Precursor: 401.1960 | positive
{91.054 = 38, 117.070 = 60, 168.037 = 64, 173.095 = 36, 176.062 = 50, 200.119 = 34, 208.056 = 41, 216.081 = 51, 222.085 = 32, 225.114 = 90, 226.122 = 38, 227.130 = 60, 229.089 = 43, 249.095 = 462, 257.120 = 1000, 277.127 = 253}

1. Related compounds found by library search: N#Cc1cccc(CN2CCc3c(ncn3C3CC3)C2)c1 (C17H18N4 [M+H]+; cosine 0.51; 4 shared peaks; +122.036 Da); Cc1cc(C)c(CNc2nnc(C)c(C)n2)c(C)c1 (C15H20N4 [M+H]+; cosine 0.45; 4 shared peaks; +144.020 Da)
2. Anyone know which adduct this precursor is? [M+H]+
3. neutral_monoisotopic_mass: 400.1875
4. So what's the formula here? C22H23F3N4
5. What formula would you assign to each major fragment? 277.127 C14H15F2N4+; 257.120 C14H14FN4+; 249.095 C12H11F2N4+
6. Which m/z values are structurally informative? 91.054 = benzyl/tropylium
7. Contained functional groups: benzene ring; pyridine; piperidine; trifluoromethyl
8. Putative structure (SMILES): FC(F)(F)c1c(N2CCC(c3ccccc3)CC2)ccn2c(CC3CC3)nnc12
9. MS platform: Orbitrap ID-X
10. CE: NCE 60%
